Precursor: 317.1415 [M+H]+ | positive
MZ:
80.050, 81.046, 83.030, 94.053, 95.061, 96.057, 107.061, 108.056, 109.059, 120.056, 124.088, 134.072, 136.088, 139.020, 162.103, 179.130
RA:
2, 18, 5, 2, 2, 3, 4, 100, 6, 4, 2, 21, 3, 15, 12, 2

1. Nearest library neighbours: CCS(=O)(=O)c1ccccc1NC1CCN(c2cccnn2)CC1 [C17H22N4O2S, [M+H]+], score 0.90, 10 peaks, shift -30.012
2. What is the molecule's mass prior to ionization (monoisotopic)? 316.1336
3. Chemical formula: C16H17FN4O2
4. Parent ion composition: C16H18FN4O2+
5. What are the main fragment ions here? 139.020 C7H4FO2+; 83.030 C5H4F+
6. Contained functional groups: amide, phenol, benzene ring, piperidine, aryl fluoride
7. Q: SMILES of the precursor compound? O=C(NC1CCN(c2cccnn2)CC1)c1c(O)cccc1F
8. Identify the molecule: 2-fluoro-6-hydroxy-N-[1-(pyridazin-3-yl)piperidin-4-yl]benzamide
9. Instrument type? Bruker timsTOF Pro 2
10. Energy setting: 60 eV
11. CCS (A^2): 176.5
